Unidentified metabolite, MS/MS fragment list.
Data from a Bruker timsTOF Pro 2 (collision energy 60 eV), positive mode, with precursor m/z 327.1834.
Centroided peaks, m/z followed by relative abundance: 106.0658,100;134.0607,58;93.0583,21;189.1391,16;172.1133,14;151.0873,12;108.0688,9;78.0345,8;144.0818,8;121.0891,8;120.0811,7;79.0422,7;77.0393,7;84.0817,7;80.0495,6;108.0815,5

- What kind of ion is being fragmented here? [M+NH4]+
- Mass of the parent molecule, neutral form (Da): 309.1511
- What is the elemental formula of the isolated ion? C15H27N4O2S+
- Which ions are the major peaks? 189.1391 C12H17N2+; 144.0818 C10H10N+; 121.0891 C8H11N+; 120.0811 C8H10N+; 108.0688 C6H8N2+; 106.0658 C7H8N+; 93.0583 C6H7N+; 78.0345 C5H4N+
- m/z 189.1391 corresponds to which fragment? C12H17N2+
- Which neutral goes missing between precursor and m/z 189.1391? C3H10N2O2S
- Which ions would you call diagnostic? 84.0817 = tetrahydropyridinium (piperidine type)
- Anyone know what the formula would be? C15H23N3O2S
- Double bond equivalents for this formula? 6
- Substructure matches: tertiary amine; aniline nitrogen; pyridine; piperidine
- Inferred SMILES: Cc1cccc(N2CCC(N3CCS(=O)(=O)CC3)CC2)n1
